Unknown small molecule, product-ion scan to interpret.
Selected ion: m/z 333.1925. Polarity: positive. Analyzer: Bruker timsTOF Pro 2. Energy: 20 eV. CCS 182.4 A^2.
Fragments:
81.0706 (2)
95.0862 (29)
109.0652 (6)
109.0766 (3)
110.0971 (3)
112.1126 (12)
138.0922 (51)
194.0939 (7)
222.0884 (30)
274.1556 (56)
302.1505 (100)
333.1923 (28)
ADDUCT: [M+H]+
FORMULA: C17H24N4O3
NAME: (5S,6R)-6-{6-azaspiro[3.4]octane-6-carbonyl}-4-methyl-5-(1-methyl-1H-pyrazol-4-yl)morpholin-3-one
SMILES: CN1C(=O)COC(C(=O)N2CCC3(CCC3)C2)C1c1cnn(C)c1
